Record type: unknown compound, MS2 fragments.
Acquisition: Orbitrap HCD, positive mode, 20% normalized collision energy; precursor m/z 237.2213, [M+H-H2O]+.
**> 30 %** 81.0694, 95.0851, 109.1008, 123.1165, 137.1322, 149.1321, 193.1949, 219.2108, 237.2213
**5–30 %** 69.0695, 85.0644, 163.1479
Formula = C16H30O2
Groups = alcohol
Smiles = CC1(C)CCCC2(C)C1CCC(C)(O)C2CCO
Name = Ambroxdiol
